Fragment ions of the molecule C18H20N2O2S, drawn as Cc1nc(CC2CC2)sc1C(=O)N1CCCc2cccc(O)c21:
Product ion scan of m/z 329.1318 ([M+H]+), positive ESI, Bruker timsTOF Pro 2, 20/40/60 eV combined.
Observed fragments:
HIGH (> 30 %): m/z 329.134 [C18H21N2O2S+]
MID (5–30 %): m/z 112.022 [C5H6NS+] 113.030 [C5H7NS+] 148.077 [C9H10NO+] 154.069 [C8H12NS+]
LOW (≤ 5 %): m/z 103.055 [C8H7+] 131.052 139.046 [C7H9NS+] 140.017 [C6H6NOS+] 148.040 [C8H6NO2+] 176.072 [C10H10NO2+] 180.049 [C9H10NOS+]
